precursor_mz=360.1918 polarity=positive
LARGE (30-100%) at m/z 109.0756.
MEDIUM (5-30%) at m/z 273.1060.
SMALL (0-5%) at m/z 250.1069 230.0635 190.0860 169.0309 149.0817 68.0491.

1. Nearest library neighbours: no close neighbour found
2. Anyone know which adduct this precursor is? [M+H]+
3. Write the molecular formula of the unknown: C19H25N3O4
4. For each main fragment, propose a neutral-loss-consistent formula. 109.0756 C6H9N2+
5. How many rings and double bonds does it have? 9
6. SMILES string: COc1cc2c(cc1OC)C(CC(=O)O)N(Cc1cn(C)nc1C)CC2
7. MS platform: Orbitrap ID-X
8. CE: NCE 30%
